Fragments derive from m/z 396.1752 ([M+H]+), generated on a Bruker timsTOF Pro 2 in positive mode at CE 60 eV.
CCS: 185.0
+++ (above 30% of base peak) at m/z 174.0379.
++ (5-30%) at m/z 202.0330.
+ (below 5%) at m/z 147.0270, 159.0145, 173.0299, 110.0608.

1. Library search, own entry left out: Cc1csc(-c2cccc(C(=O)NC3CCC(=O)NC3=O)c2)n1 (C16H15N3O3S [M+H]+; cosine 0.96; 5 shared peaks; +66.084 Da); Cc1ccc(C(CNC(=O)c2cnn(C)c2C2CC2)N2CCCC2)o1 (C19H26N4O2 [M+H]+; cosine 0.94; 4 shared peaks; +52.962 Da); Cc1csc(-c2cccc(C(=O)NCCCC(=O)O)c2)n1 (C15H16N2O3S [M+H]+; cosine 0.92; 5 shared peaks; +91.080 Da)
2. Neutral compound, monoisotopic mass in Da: 395.1667
3. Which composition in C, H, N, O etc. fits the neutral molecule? C22H25N3O2S
4. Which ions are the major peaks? 202.0330 C11H8NOS+; 174.0379 C10H8NS+
5. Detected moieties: amide; lactam; benzene ring; piperidine; thiazole
6. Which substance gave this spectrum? 1-cyclopropyl-6-[3-(4-methyl-1,3-thiazol-2-yl)benzoyl]-decahydro-1,6-naphthyridin-2-one
7. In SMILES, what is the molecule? Cc1csc(-c2cccc(C(=O)N3CCC4C(CCC(=O)N4C4CC4)C3)c2)n1
